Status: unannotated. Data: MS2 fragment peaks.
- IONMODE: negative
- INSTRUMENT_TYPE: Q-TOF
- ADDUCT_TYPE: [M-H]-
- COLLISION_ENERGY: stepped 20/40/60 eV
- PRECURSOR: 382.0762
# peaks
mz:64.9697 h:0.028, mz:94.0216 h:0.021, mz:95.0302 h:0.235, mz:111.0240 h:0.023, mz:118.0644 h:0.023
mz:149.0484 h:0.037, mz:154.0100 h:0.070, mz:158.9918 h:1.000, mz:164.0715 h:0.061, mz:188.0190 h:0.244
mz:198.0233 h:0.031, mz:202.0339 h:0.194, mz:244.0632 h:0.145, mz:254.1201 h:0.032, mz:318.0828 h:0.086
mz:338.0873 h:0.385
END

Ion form [M-H]-; neutral M computed as 382.0762 + 1.0073 = 383.0835.
155 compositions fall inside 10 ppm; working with C17H18FNO6S (-1.1 ppm; RDBE 9).
Assigned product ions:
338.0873 C16H17FNO4S-, loss of carbon dioxide (CO2)
202.0339 C8H9FNO2S-, loss of C9H8O4
198.0233 C8H8NO3S-, loss of C9H9FO3
188.0190 C7H7FNO2S-, loss of C10H10O4
164.0715 C9H10NO2-, loss of C8H7FO4S
158.9918 C6H4FO2S-, loss of C11H13NO4
95.0302 C6H4F-, loss of C11H13NO6S
Cleaved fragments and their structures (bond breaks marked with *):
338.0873 *c1cc(S(=O)(=O)N(C)Cc2ccc(OC)c(OC)c2)ccc1F
202.0339 *CN(C)S(=O)(=O)c1ccc(F)c(*)c1
188.0190 *c1cc(S(=O)(=O)N(*)C)ccc1F
158.9918 *c1cc(S(*)(=O)=O)ccc1F
It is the C17H18FNO6S compound drawn as COc1ccc(CN(C)S(=O)(=O)c2ccc(F)c(C(=O)O)c2)cc1OC.
